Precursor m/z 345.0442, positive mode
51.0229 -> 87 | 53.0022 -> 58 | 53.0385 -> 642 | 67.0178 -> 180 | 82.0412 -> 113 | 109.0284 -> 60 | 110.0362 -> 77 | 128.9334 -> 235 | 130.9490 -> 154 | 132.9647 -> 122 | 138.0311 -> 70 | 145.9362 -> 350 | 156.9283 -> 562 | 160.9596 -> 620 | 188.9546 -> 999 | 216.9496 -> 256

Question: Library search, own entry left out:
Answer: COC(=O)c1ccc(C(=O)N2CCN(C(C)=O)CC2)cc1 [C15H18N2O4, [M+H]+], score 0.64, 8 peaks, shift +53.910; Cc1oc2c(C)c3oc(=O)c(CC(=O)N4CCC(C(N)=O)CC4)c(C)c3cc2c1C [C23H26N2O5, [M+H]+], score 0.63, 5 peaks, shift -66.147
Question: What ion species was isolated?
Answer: [M+H]+
Question: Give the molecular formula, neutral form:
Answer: C13H17BrN2O4
Question: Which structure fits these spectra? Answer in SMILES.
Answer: COC(=O)c1cc(Br)oc1CN1CCN(C(C)=O)CC1
Question: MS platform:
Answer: Orbitrap ID-X
Question: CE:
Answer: NCE 60
